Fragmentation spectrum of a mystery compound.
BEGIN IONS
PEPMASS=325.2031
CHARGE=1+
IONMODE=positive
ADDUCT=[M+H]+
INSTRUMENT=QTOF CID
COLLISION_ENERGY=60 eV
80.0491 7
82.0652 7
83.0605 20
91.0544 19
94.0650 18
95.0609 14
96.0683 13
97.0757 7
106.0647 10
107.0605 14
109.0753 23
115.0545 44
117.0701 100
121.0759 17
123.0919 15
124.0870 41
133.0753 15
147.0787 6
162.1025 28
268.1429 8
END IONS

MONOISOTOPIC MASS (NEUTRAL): 324.1950. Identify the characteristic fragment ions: 91.0544 = benzyl/tropylium. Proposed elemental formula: C19H24N4O. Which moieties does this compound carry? amide; tertiary amine; benzene ring; pyrrolidine; imidazole. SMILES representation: CN1CC(NC(=O)C2Cc3ccccc3C2)C(c2cncn2C)C1. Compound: N-[(3S,4R)-1-methyl-4-(1-methyl-1H-imidazol-5-yl)pyrrolidin-3-yl]-2,3-dihydro-1H-indene-2-carboxamide.
